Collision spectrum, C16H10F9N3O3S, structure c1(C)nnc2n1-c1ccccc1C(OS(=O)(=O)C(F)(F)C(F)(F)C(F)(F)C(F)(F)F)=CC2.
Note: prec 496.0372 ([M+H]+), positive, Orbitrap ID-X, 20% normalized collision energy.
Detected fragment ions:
184.0871 -- 7, 185.0947 -- 10, 213.0897 -- 100, 496.0361 -- 86
